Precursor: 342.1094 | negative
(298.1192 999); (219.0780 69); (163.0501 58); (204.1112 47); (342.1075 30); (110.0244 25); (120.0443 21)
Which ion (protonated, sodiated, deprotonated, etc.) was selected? [M-H]-. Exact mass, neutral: 343.1168. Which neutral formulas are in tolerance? C17H17N3O5 (-0.4 ppm), C8H19F2N9S2 (-1.8 ppm), C10H19F6N3OS (+4.0 ppm); 71 CHNOPSFCl formulas within 10 ppm. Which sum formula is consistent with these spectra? C17H17N3O5. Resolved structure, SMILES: O=C(O)c1cccc(C(=O)NC2CCN(C(=O)c3ccoc3)CC2)n1. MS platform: Bruker timsTOF Pro 2. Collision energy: 20/40/60 eV combined. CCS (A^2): 201.9.
